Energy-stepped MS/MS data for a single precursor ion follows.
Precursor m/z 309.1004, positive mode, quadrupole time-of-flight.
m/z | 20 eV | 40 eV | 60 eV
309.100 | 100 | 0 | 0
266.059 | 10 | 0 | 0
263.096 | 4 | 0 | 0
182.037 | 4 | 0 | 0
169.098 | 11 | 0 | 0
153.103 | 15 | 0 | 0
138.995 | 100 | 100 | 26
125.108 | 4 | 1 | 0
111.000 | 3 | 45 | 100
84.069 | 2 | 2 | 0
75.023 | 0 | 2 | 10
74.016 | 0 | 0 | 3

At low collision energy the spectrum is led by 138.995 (C7H4ClO+); at high energy, 111.000 (C6H4Cl+) takes over.
Adduct: [M+H]+
Fragments: 266.059 C13H13ClNO3+; 169.098 C8H13N2O2+; 153.103 C8H13N2O+; 138.995 C7H4ClO+; 111.000 C6H4Cl+
Formula: C15H17ClN2O3
Smiles: O=C1OCCC1N1CCN(C(=O)c2cccc(Cl)c2)CC1
Name: 3-[4-(3-chlorobenzoyl)piperazin-1-yl]oxolan-2-one
